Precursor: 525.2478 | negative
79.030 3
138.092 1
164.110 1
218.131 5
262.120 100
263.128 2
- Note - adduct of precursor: [2M-H]-
- Which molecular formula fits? C13H17N3O3
- Assign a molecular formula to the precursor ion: C26H33N6O6-
- Functional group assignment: carboxylic acid, amide, piperidine
- Candidate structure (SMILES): O=C(O)CCC1CCCN(C(=O)c2ccnnc2)C1
- Which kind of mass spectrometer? Bruker timsTOF Pro 2
- CE: stepped 20/40/60 eV
- CCS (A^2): 220.8
